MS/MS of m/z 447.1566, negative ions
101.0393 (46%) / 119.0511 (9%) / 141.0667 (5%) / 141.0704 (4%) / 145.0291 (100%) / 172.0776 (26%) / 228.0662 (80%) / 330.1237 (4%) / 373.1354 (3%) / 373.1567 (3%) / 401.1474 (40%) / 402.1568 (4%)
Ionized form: [M+HCOO]-. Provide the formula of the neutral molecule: C24H22N2O4. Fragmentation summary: 402.1568 C24H22N2O4-, 401.1474 C24H21N2O4-, 228.0662 C13H10NO3-, 172.0776 C11H10NO-, 145.0291 C9H5O2-, 119.0511 C8H7O-, 101.0393 C8H5-. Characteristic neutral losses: CH2O2 (formic acid from the adduct) to 401.1474. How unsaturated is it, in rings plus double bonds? 15. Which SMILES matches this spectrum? c1ccc2c(=O)oc(C(=O)N(Cc3ccc(C(=O)NC4CC4)cc3)C3CC3)cc2c1. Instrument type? Bruker timsTOF Pro 2. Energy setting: 40 eV. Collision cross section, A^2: 207.1.
